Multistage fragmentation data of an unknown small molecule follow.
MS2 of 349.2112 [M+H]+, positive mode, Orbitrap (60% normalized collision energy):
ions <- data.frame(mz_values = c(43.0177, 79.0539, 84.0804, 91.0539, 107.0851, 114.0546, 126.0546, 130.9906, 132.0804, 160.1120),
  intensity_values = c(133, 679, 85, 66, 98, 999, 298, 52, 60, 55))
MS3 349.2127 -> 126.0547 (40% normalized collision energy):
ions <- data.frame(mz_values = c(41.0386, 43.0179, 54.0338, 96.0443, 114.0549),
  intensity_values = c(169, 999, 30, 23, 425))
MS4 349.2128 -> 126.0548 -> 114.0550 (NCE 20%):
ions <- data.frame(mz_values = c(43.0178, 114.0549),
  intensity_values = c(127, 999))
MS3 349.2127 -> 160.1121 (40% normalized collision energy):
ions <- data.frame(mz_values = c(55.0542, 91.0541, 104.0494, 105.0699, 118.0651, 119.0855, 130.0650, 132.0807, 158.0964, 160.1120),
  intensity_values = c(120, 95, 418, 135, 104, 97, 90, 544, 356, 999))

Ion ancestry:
C19H29N2O4+ -(C13H21NO2)-> C6H8NO2+ -(C)-> C5H8NO2+
C19H29N2O4+ -(C8H15NO4)-> C11H14N+
{"formula": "C19H28N2O4", "smiles": "Cc1cc(COCC(=O)N2CC(C)(C)OC3(CC4CCC3C4)C2)no1"}
